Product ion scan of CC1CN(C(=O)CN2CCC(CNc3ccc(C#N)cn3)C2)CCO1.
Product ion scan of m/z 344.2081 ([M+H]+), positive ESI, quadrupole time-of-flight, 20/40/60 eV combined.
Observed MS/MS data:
[96.082,26] [C6H10N+]|[103.030,11] [C6H3N2+]|[130.041,5] [C7H4N3+]|[132.057,6] [C7H6N3+]|[144.057,3] [C8H6N3+]|[155.062,3] [C10H7N2+]|[156.058,2] [C9H6N3+]|[157.064,10]|[172.088,69] [C10H10N3+]|[184.088,4] [C11H10N3+]|[215.130,60] [C12H15N4+]|[344.209,100] [C18H26N5O2+]
Ion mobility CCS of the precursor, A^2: 186.2
